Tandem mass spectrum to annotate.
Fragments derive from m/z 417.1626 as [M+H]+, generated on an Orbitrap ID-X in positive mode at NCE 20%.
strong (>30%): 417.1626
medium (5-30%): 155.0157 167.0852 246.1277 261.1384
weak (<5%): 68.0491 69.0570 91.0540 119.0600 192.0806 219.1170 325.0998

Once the [M+H]+ adduct is accounted for, M = 417.1626 - 1.0073 = 416.1553 Da.
For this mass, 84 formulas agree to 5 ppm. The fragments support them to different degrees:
C15H22F2N8O2S -0.3 ppm, 94%
C25H24N2O2S -1.3 ppm, 100%
C23H18F2N6 -1.9 ppm, 100%
Both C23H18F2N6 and C25H24N2O2S rationalize the MS/MS pattern to the same extent, and the correct formula is C25H24N2O2S (-1.3 ppm, RDBE 15).
Major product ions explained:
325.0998 C18H17N2O2S+, loss of C7H8
261.1384 C18H17N2+, loss of C7H8O2S
246.1277 C18H16N+, loss of C7H9NO2S
192.0806 C14H10N+, loss of C11H15NO2S
155.0157 C7H7O2S+, loss of C18H18N2
68.0491 C4H6N+, loss of C21H19NO2S
Compound: C(C#N)(c1ccccc1)(c1ccccc1)C1CCN(S(=O)(=O)c2ccc(C)cc2)C1; Formula: C25H24N2O2S
